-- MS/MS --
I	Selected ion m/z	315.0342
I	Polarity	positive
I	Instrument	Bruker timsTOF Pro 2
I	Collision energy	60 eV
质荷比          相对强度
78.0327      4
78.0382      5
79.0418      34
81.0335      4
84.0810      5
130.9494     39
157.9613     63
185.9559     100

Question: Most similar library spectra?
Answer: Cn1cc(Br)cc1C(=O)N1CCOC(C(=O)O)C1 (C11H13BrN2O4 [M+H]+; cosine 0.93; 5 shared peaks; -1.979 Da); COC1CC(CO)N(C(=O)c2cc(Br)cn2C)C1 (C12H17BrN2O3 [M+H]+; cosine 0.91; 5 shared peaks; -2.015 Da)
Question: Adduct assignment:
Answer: [M+H]+
Question: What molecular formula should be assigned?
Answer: C12H15BrN2O3
Question: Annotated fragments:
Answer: 185.9559 C6H5BrNO+; 157.9613 C5H5BrN+; 79.0418 C5H5N+
Question: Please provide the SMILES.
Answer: Cn1cc(Br)cc1C(=O)N1CCC(C(=O)O)CC1
